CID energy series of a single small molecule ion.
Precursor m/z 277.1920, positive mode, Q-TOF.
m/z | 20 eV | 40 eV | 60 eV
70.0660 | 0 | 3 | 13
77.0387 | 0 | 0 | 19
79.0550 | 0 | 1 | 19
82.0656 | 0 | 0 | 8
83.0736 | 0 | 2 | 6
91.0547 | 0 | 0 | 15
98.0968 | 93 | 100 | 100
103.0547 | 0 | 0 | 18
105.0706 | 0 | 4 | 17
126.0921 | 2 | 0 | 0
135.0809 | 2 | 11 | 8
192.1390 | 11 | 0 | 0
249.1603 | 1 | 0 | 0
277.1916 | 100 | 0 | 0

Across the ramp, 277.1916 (C16H25N2O2+) is the base peak at the low end and 98.0968 (C6H12N+) at the high end.
{"adduct": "[M+H]+", "fragments": "135.0809 C9H11O+, 105.0706 C8H9+, 103.0547 C8H7+, 98.0968 C6H12N+, 91.0547 C7H7+, 79.0550 C6H7+, 77.0387 C6H5+, 70.0660 C4H8N+", "formula": "C16H24N2O2", "smiles": "CCN(CC(=O)NCCc1cccc(OC)c1)C1CC1", "name": "2-[cyclopropyl(ethyl)amino]-N-[2-(3-methoxyphenyl)ethyl]acetamide"}
